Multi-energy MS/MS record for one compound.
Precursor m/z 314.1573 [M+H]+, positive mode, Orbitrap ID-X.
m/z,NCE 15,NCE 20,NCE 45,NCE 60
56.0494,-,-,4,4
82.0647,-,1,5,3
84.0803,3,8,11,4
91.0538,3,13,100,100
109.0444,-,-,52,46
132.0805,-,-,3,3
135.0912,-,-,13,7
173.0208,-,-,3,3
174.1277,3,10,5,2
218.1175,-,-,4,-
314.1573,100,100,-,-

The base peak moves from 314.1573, C19H24NOS+, at the lowest energy to 91.0538, C7H7+, at the highest.
What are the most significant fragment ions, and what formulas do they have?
91.0538 C7H7+, 84.0803 C5H10N+
Predicted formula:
C19H23NOS
Write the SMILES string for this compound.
CSc1ccc(OC2CCN(Cc3ccccc3)CC2)cc1
